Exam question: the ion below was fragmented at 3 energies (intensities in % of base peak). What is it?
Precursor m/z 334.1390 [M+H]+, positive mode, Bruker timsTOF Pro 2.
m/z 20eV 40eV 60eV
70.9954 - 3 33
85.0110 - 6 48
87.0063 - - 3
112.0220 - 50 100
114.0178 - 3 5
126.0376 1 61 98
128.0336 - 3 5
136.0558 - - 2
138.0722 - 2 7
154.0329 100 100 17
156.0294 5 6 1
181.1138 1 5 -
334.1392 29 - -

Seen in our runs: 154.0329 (C7H8NOS+) tops the low-energy scan, 112.0220 (C5H6NS+) tops the high-energy scan.
1. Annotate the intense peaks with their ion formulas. 154.0329 C7H8NOS+, 126.0376 C6H8NS+, 112.0220 C5H6NS+
2. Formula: C17H20FN3OS
3. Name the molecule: 1-[4-(4-fluorophenyl)piperazin-1-yl]-3-(2-methyl-1,3-thiazol-4-yl)propan-1-one
4. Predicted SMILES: C(=O)(CCc1csc(C)n1)N1CCN(c2ccc(F)cc2)CC1
